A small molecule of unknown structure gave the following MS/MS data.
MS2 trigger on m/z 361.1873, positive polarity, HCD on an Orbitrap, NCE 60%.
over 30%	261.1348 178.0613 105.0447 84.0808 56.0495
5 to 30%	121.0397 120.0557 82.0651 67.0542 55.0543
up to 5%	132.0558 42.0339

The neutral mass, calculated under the [M+H]+ assumption, is 361.1873 - 1.0073 = 360.1800 Da.
Filtering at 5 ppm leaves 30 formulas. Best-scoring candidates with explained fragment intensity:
C18H24N4O4 +0.7 ppm, 100%
C11H24N10O2S -1.2 ppm, 100%
C12H25N8O3P +3.6 ppm, 100%
Tied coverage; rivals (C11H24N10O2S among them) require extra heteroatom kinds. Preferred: C18H24N4O4, +0.7 ppm, RDBE 9.
Assign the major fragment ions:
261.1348 C13H17N4O2+, loss of a Boc group, as isobutene + CO2 (C5H8O2)
178.0613 C8H8N3O2+, loss of C10H17NO2
121.0397 C6H5N2O+, loss of C12H20N2O3
120.0557 C6H6N3+, loss of C12H19NO4
105.0447 C6H5N2+, loss of C12H20N2O4
84.0808 C5H10N+, loss of C13H15N3O4; tetrahydropyridinium (piperidine type)
67.0542 C5H7+, loss of C13H18N4O4
56.0495 C3H6N+, loss of C15H19N3O4
55.0543 C4H7+, loss of C14H18N4O4
Fragment-to-structure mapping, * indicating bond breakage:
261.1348 *N1CCC(OCc2nc(-c3ccncc3)no2)CC1
178.0613 *OCc1nc(-c2ccncc2)no1
84.0808 *C1CCN(*)CC1
55.0543 *C(C)(C)C
The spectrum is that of 1-Piperidinecarboxylic acid, 4-[3-(4-pyridinyl)-1,2,4-oxadiazol-5-yl]methoxy]-, 1,1-dimethylethyl ester, C18H24N4O4, SMILES CC(C)(C)OC(=O)N1CCC(OCc2nc(-c3ccncc3)no2)CC1.
What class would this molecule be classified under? Piperidinecarboxylic acids and derivatives
